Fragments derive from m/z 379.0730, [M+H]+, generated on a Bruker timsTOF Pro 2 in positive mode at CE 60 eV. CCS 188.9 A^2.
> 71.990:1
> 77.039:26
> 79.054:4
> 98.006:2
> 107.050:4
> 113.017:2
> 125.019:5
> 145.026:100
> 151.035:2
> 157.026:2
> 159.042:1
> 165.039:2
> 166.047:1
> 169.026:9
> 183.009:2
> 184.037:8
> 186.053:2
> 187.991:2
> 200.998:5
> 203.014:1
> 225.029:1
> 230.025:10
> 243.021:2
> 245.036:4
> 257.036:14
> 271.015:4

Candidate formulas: C18H13F3N2O2S (+2.0 ppm), C12H15FN4O7S (+3.1 ppm), C12H10N8O7 (-4.0 ppm), C12H15F5N2O4S (-4.1 ppm); 182 CHNOPSFCl formulas within 10 ppm. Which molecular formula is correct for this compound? C18H13F3N2O2S. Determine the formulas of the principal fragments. 257.036 C11H8F3N2S+; 230.025 C10H7F3NS+; 145.026 C7H4F3+; 125.019 C7H3F2+; 77.039 C6H5+. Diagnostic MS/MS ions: 77.039 = phenyl. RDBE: 12. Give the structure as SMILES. O=C(COc1ccccc1)Nc1ncc(Cc2ccc(F)c(F)c2F)s1.
